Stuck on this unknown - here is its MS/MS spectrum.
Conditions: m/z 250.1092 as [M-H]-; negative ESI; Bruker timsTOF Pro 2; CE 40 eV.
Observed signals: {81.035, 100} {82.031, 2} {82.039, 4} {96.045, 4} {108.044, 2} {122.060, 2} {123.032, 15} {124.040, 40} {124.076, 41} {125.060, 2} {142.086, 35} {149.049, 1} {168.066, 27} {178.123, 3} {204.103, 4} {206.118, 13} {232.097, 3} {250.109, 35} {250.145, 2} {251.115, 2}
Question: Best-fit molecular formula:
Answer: C13H17NO4
Question: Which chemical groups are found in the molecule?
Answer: carboxylic acid, amide, furan
Question: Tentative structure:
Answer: N(C(=O)c1ccoc1C)C1CCC(C(=O)O)CC1
